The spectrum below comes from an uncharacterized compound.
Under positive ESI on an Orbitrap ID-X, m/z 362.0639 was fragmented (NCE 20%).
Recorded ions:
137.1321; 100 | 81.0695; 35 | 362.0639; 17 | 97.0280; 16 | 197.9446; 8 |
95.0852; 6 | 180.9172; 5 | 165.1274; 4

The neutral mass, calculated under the [M+H]+ assumption, is 362.0639 - 1.0073 = 361.0566 Da.
formula_candidates=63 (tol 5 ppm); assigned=C15H20ClNO3S2; error=-1.9 ppm; rdbe=6
Product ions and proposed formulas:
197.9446 C4H5ClNO2S2+, loss of C11H16O
180.9172 C4H2ClO2S2+, loss of C11H19NO
165.1274 C11H17O+, loss of C4H4ClNO2S2
137.1321 C10H17+, loss of C5H4ClNO3S2
95.0852 C7H11+, loss of C8H10ClNO3S2
81.0695 C6H9+, loss of C9H12ClNO3S2
For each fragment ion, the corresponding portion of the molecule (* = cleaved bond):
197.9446 *NS(=O)(=O)c1sccc1Cl
180.9172 *S(=O)(=O)c1sccc1Cl
165.1274 *C(=O)C1CCC2CCCCC2C1
137.1321 *C1CCC2CCCCC2C1
Solution: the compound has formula C15H20ClNO3S2 and SMILES C1CC(C(=O)NS(=O)(=O)c2sccc2Cl)CC2CCCCC12.
